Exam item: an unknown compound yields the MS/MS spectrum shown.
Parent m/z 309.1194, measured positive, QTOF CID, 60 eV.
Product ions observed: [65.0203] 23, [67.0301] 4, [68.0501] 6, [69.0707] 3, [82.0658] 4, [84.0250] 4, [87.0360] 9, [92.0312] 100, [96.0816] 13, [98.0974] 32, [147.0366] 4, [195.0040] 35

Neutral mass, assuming [M+H]+: 309.1194 - 1.0073 = 308.1121 Da.
formula_candidates=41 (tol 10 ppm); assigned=C11H18F2N4O2S; error=+0.9 ppm; rdbe=4
Key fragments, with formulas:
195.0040 C5H5F2N2O2S+, loss of C6H14N2
98.0974 C6H12N+, loss of C5H7F2N3O2S
96.0816 C6H10N+, loss of C5H9F2N3O2S
82.0658 C5H8N+, loss of C6H11F2N3O2S
69.0707 C5H9+, loss of C6H10F2N4O2S
68.0501 C4H6N+, loss of C7H13F2N3O2S
65.0203 C2H3F2+, loss of C9H16N4O2S
Verdict: O=S(=O)(NCCC1CCNC1)c1cnn(CC(F)F)c1 (formula C11H18F2N4O2S).
